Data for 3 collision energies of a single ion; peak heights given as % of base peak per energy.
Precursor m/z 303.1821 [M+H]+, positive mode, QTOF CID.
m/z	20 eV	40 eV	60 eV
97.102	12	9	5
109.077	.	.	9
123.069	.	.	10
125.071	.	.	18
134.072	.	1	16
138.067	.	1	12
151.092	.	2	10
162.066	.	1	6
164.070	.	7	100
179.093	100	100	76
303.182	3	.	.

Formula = C16H22N4O2
Smiles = Cc1cc2[nH]nc(NC(=O)C(C)C3CCCC3)c2c(=O)n1C
